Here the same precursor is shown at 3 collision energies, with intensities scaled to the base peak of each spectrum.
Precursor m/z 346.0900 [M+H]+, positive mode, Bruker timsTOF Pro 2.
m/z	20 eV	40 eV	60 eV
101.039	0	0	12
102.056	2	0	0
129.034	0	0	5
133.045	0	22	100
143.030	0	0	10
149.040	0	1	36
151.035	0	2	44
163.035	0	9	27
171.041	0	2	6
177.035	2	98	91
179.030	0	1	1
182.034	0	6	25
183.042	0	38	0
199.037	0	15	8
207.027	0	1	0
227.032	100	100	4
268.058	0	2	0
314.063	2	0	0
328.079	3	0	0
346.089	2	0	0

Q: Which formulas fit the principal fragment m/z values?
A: 227.032 C11H6F3O2+, 199.037 C10H6F3O+, 183.042 C10H6F3+, 182.034 C10H5F3+, 163.035 C10H5F2+, 151.035 C9H5F2+, 101.039 C8H5+
Q: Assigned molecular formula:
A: C15H14F3NO5
Q: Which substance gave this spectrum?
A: methyl 3-hydroxy-2-{[2-(trifluoromethyl)-2H-chromen-3-yl]formamido}propanoate
Q: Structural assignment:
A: COC(=O)C(CO)NC(=O)C1=Cc2ccccc2OC1C(F)(F)F
